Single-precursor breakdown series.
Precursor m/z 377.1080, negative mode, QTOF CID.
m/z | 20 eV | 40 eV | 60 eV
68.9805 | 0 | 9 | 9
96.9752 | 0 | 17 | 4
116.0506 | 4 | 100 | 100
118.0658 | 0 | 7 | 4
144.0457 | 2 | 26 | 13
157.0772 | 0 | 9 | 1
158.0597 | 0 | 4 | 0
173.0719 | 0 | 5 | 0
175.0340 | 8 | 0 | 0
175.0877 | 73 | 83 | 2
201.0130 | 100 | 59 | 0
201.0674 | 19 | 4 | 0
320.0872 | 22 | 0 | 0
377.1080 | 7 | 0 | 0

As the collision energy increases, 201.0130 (C10H5N2OS-) gives way to 116.0506 (C8H6N-) as the dominant ion.
adduct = [M-H]-
formula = C20H18N4O2S
smiles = CNC(=O)C1Cc2ccccc2N1C(=O)Cc1csc(-c2cccnc2)n1
